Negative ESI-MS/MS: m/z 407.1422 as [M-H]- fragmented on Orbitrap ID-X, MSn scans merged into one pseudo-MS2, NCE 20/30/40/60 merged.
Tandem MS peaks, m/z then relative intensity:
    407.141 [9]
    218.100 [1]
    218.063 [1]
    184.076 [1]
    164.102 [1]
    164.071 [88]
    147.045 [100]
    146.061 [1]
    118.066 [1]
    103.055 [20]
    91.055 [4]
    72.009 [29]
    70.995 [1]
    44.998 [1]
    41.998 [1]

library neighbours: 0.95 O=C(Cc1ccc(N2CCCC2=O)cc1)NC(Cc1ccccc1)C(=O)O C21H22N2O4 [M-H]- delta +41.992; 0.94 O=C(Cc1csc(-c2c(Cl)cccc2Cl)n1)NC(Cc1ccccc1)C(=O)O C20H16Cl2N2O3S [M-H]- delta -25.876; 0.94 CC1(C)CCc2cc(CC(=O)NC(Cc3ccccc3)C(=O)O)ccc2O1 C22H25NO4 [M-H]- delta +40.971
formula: C23H24N2O3S
fragments: 164.071 C9H10NO2-, 147.045 C9H7O2-, 72.009 C2H2NO2-
smiles: CC(C)c1ccc(-c2nc(CC(=O)NC(Cc3ccccc3)C(=O)O)cs2)cc1
